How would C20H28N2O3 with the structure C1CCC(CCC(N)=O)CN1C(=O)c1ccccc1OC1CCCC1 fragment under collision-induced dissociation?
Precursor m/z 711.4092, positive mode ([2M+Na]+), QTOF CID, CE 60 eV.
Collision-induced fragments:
179.115 14
299.137 12
367.199 100
CCS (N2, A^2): 256.9
